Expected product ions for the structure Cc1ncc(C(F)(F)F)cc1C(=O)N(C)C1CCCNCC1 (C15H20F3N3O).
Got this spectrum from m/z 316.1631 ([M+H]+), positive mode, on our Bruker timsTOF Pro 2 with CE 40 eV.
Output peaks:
79.0545 (3)
81.0703 (5)
98.0969 (100)
160.0370 (6)
188.0320 (9)
201.0638 (9)
219.0748 (5)
